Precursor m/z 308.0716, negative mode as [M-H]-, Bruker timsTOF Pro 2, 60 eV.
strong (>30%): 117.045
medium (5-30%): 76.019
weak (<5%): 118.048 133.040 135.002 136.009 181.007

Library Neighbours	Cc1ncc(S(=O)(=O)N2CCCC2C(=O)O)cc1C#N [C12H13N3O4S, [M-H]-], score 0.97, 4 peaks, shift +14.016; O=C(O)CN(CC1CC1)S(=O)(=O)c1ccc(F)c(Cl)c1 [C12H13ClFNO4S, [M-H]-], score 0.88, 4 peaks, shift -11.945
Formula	C13H15N3O4S
Fragments	135.002 C6H3N2S-, 117.045 C7H5N2-
Smiles	Cc1ncc(S(=O)(=O)N2CC(C)C(C(=O)O)C2)cc1C#N
